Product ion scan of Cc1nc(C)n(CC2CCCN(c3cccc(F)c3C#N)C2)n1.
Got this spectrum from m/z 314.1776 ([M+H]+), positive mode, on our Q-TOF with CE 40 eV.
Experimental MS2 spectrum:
98.072/0.051
149.052/0.168
163.067/1.000
185.064/0.059
189.084/0.051
190.104/0.067
200.088/0.073
217.114/0.133
Collision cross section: 170.1
